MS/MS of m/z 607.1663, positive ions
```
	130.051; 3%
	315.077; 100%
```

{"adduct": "[2M+Na]+", "neutral_mass": "292.0882", "formula": "C14H16N2O3S", "smiles": "COc1ccc(C)cc1S(=O)(=O)Nc1ncccc1C", "instrument": "Bruker timsTOF Pro 2", "collision_energy": "20/40/60 eV combined", "ccs": "237.2"}
